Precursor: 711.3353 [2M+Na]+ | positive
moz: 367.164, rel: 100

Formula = C19H24N2O4
Instrument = Bruker timsTOF Pro 2
Collision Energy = 40 eV
Ccs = 268.6
